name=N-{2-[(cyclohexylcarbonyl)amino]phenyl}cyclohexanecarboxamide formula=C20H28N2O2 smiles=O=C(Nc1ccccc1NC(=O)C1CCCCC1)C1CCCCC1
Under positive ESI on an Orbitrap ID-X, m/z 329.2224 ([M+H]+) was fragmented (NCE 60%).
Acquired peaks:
tall [30-100%]: 55.0539 83.0851
medium [5-30%]: 109.0757 201.1386
short [0-5%]: 119.0601
